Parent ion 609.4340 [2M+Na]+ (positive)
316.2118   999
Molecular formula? C15H27N5O. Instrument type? Bruker timsTOF Pro 2. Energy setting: 40 eV. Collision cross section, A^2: 254.7.
